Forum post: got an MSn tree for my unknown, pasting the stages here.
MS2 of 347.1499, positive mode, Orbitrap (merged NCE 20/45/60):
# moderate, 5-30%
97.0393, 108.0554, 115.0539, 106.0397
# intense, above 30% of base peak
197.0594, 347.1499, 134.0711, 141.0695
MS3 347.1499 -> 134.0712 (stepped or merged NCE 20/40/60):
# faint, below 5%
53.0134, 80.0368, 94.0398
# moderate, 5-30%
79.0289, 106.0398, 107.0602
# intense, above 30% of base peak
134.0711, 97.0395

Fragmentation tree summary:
C20H19N4O2+ -(C13H11NO2)-> C7H8N3+
ADDUCT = [M+H]+
FORMULA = C20H18N4O2
SMILES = O=C(c1ccc(Oc2ccccc2)cc1)N1CC(Nc2ncccn2)C1
